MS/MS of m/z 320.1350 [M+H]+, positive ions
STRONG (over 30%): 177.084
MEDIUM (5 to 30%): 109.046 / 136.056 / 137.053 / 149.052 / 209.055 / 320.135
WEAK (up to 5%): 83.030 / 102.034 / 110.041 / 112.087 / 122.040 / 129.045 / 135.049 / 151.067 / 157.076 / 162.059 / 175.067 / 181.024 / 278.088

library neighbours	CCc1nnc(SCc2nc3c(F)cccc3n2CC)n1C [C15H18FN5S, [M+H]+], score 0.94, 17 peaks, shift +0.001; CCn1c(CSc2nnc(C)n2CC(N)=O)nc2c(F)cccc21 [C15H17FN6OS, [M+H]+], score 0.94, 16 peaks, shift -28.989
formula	C15H18FN5S
fragments	209.055 C10H10FN2S+; 177.084 C10H10FN2+; 149.052 C8H6FN2+; 112.087 C5H10N3+; 109.046 C7H6F+
smiles	CCn1c(CSc2nncn2C(C)C)nc2c(F)cccc21
instrument	Bruker timsTOF Pro 2
collision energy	20/40/60 eV combined
ccs	172.4
